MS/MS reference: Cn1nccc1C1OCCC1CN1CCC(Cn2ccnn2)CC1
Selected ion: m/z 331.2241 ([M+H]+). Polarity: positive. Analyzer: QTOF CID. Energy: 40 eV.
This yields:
[82.0651, 28]; [96.0809, 15]; [110.0964, 19]; [111.0558, 14]; [111.1039, 13]; [165.1023, 16]; [179.1295, 59]; [262.1916, 100]
